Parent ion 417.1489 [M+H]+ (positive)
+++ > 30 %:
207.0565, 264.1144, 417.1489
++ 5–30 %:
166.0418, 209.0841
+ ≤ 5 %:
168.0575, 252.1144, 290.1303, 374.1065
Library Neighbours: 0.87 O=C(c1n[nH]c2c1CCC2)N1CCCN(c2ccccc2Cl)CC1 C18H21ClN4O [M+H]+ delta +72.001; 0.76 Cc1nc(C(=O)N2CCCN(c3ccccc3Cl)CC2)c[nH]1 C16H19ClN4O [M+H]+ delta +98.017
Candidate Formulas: C21H22ClFN4O2 (+0.2 ppm), C16H25ClF4N4S (-2.0 ppm), C13H29ClN6O3S2 (-3.6 ppm), C15H25N6O4PS (+5.0 ppm); 98 CHNOPSFCl formulas within 5 ppm
Formula: C21H22ClFN4O2
Precursor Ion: C21H23ClFN4O2+
Fragments: 264.1144 C13H15FN3O2+; 207.0565 C10H8FN2O2+; 166.0418 C9H9ClN+
Smiles: O=C(c1cc(N2CCNC2=O)ccc1F)N1CCCN(c2ccccc2Cl)CC1
Instrument: Orbitrap ID-X
Collision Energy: NCE 20
